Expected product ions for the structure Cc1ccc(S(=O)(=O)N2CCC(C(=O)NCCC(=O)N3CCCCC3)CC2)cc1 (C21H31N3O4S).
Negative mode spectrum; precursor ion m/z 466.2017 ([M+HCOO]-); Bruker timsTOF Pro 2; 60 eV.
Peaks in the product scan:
Strong [above 30% of base peak]: 155.018 [C7H7O2S-]; 170.028 [C7H8NO2S-]
Medium [5-30%]: 91.055 [C7H7-]; 238.088
Weak [below 5%]: 104.051 [C7H6N-]; 107.052; 171.027; 281.098
CCS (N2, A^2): 210.1
